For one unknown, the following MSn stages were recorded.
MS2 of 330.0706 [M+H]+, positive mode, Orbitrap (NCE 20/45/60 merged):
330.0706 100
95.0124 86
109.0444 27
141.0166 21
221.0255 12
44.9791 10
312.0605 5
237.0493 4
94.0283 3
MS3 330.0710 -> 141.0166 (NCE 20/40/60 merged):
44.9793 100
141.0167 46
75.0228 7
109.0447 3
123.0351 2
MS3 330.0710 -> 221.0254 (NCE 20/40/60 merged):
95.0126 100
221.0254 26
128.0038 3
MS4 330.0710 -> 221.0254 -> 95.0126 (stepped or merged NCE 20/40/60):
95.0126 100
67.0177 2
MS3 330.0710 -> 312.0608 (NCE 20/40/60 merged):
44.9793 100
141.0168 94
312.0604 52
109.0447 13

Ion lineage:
C16H13FN3O2S+ -(C9H7N3O2)-> C7H6FS+
C16H13FN3O2S+ -(C7H6F)-> C9H7N3O2S+ -(C4H4N3S)-> C5H3O2+
C16H13FN3O2S+ -(H2O)-> C16H11FN3OS+
1. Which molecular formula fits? C16H12FN3O2S
2. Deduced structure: O=C(Nc1ccc(SCc2ccccc2F)nn1)c1ccco1
